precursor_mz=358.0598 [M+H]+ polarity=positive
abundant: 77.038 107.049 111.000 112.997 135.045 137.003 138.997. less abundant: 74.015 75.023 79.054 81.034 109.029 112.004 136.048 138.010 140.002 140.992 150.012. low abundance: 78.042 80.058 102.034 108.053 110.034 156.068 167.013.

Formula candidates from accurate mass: C12H9F2N5O6 (+1.2 ppm), C17H12ClN3O4 (+2.5 ppm), C8H15ClF3N3O7 (-7.1 ppm); 130 CHNOPSFCl formulas within 10 ppm
Provide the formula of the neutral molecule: C17H12ClN3O4
MS2 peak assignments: 135.045 C8H7O2+; 111.000 C6H4Cl+; 77.038 C6H5+
What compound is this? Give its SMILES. C1(C(=O)Nc2nonc2-c2ccc(Cl)cc2)COc2ccccc2O1
Instrument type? Bruker timsTOF Pro 2
CE: 60 eV
CCS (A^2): 172.7
